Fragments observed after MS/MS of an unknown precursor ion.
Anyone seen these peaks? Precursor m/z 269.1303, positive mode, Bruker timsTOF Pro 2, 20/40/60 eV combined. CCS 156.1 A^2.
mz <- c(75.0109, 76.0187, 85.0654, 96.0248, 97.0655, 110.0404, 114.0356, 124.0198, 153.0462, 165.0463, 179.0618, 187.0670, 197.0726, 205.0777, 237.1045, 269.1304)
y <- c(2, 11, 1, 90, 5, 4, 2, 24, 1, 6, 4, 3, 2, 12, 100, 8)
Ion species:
[M+H]+
Formula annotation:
C13H17FN2O3
What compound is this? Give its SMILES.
COCC1CC(OC)CN1C(=O)c1ccc(F)cn1
